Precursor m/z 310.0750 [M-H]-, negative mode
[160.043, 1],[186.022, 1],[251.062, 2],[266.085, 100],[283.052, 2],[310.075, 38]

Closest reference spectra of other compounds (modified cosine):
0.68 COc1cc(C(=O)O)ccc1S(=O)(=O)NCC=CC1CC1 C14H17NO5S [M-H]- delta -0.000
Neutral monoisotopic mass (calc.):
311.0827
Molecular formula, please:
C14H17NO5S
For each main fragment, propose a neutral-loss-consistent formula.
266.085 C13H16NO3S-
Which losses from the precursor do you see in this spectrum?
CO2 (carbon dioxide) to 266.085
Give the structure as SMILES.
COc1cc(C(=O)O)ccc1S(=O)(=O)NC1CC=CCC1
MS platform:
Orbitrap ID-X
CE:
NCE 20%
